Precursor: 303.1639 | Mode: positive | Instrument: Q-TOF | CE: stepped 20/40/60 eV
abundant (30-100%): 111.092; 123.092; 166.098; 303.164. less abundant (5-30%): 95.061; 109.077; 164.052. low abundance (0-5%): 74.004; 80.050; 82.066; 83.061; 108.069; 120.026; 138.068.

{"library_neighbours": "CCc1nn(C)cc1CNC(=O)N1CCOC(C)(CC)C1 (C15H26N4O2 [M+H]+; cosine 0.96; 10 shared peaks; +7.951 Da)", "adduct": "[M+H]+", "formula": "C13H20F2N4O2", "fragments": "166.098 C8H12N3O+, 123.092 C7H11N2+, 111.092 C6H11N2+", "rdbe": "5", "smiles": "CCc1nn(C)cc1CNC(=O)N1CCOC(C(F)F)C1"}
